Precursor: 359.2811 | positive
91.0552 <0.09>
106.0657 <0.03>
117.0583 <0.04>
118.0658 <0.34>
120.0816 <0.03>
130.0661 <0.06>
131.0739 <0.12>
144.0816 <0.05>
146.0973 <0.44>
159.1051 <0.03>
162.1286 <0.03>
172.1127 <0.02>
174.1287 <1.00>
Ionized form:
[M+H]+
Candidate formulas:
C21H34N4O (+1.6 ppm), C21H42S2 (+2.9 ppm), C16H34F4N4 (+5.2 ppm), C18H38N4OS (-7.8 ppm), C21H39FOS (+9.1 ppm); 11 CHNOPSFCl formulas within 10 ppm
Assigned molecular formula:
C21H34N4O
What's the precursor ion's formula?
C21H35N4O+
What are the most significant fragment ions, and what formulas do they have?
174.1287 C12H16N+, 146.0973 C10H12N+, 144.0816 C10H10N+, 131.0739 C9H9N+, 130.0661 C9H8N+, 118.0658 C8H8N+, 117.0583 C8H7N+, 91.0552 C7H7+
Give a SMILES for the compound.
CCN(C)CC1CCN(C(=O)NCc2ccccc2N2CCCCC2)C1
MS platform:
Bruker timsTOF Pro 2
Collision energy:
60 eV
Collision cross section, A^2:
193.4
